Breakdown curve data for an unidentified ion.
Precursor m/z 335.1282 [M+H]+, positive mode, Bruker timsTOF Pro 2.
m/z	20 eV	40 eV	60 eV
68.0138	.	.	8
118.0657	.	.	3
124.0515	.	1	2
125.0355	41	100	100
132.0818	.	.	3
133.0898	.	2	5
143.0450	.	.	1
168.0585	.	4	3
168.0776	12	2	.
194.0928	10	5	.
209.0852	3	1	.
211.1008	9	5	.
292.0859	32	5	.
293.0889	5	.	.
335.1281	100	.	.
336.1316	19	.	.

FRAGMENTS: 292.0859 C14H15ClN3O2+; 168.0776 C7H10N3O2+
FORMULA: C16H19ClN4O2
SMILES: Cc1c(Cl)cccc1N1CCN(C(=O)c2cc(O)n(C)n2)CC1
NAME: 3-[4-(3-chloro-2-methylphenyl)piperazine-1-carbonyl]-1-methyl-1H-pyrazol-5-ol
